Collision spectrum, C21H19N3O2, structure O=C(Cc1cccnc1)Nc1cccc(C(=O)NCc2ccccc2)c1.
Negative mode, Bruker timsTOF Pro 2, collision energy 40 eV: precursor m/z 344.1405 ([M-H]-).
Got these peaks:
[92.051,100%] [104.051,9%] [118.030,40%] [132.045,2%] [251.083,20%]
CCS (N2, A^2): 194.3
